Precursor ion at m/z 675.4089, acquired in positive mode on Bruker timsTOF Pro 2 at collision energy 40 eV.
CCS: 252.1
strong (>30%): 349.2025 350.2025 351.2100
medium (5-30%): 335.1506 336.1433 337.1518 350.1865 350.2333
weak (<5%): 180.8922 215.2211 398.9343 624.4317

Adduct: [2M+Na]+. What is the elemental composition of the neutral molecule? C19H26N4O.
